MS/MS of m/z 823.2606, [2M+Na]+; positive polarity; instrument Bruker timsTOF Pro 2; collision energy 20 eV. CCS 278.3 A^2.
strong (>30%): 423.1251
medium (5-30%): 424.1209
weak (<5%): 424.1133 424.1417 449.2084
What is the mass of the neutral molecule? 400.1347
Write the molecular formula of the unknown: C20H18F2N4O3
